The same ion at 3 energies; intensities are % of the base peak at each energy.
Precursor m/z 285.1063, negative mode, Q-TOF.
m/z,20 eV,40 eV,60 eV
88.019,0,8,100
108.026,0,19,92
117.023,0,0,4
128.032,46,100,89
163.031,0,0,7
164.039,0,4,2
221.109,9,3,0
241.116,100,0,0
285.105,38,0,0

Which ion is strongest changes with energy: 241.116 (C12H15F2N2O-) at the low end, 88.019 (C6H2N-) at the high end.
adduct: [M-H]-
formula: C13H16F2N2O3
smiles: O=C(O)C(NC(=O)c1ccc(C(F)F)nc1)C(C)(C)C
